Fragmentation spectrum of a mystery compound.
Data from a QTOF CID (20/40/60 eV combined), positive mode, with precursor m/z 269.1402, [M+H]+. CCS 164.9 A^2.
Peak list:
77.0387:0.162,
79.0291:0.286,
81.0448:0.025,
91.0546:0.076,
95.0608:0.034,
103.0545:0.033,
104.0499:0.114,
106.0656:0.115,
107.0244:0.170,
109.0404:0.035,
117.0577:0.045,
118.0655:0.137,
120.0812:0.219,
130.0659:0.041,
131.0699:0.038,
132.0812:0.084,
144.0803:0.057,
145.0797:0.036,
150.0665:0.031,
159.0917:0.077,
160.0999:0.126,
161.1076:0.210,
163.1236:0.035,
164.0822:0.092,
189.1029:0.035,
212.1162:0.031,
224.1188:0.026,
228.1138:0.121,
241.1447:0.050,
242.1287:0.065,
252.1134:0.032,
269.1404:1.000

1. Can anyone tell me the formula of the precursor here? C15H17N4O+
2. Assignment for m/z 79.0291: C4H3N2+
3. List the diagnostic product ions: 77.0387 = phenyl
4. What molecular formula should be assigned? C15H16N4O
5. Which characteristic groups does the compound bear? aniline nitrogen; nitrile; benzene ring; piperazine
6. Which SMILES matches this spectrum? Cc1nc(C#N)c(N2CCN(c3ccccc3)CC2)o1
